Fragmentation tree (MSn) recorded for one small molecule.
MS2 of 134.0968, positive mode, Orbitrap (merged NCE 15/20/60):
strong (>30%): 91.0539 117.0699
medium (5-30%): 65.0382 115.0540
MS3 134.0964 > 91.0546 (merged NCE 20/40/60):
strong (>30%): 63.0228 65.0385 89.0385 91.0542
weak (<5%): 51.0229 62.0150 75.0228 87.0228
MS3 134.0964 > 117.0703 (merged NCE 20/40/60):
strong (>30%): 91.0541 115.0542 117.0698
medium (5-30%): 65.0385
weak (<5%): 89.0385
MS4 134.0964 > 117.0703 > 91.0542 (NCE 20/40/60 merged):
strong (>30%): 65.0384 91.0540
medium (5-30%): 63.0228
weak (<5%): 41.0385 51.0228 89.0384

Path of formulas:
C9H12N+ -(C2H5N)-> C7H7+
C9H12N+ -(H3N)-> C9H9+ -(C2H2)-> C7H7+
- Adduct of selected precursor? [M+H]+
- Candidate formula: C9H11N
- Inferred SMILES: c1ccccc1C1CC1N
